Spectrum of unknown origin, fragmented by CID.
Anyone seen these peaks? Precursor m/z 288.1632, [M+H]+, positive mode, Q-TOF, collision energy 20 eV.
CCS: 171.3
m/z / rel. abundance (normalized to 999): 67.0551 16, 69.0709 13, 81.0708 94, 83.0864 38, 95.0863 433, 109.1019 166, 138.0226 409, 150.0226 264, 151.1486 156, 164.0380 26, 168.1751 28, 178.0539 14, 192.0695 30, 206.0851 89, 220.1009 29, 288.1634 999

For [M+H]+ the neutral molecule weighs 288.1632 - 1.0073 = 287.1559.
Mass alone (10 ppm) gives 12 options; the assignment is C14H25NO3S, error +1.4 ppm, RDBE 3.
Here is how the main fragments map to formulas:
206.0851 C8H16NO3S+, loss of C6H10
151.1486 C11H19+, loss of C3H7NO3S
150.0226 C4H8NO3S+, loss of C10H18
138.0226 C3H8NO3S+, loss of C11H18
109.1019 C8H13+, loss of C6H13NO3S
95.0863 C7H11+, loss of C7H15NO3S
83.0864 C6H11+, loss of C8H15NO3S
81.0708 C6H9+, loss of C8H17NO3S
For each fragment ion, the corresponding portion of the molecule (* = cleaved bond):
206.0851 *CC1CCCN1C(=O)CS(C)(=O)=O
151.1486 *CCCC(*)CC1CCCCC1
150.0226 *CN(*)C(=O)CS(C)(=O)=O
138.0226 *N(*)C(=O)CS(C)(=O)=O
Note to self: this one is CS(=O)(=O)CC(=O)N1CCCC1CC1CCCCC1, C14H25NO3S.
